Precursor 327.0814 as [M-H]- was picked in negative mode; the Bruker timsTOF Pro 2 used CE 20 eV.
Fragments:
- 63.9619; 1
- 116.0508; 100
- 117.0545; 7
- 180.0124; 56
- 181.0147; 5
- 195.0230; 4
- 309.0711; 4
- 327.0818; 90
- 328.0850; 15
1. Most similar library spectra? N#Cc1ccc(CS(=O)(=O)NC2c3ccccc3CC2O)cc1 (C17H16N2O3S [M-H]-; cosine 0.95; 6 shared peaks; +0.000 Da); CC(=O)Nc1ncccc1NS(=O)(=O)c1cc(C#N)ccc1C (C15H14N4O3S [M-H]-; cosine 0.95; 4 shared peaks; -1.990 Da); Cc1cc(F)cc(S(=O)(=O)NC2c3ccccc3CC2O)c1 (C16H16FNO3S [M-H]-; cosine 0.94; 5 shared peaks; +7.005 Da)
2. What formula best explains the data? C17H16N2O3S
3. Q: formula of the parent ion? C17H15N2O3S-
4. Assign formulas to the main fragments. 309.0711 C17H13N2O2S-; 195.0230 C8H7N2O2S-; 180.0124 C8H6NO2S-; 116.0508 C8H6N-
5. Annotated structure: N#Cc1cccc(CS(=O)(=O)NC2c3ccccc3CC2O)c1
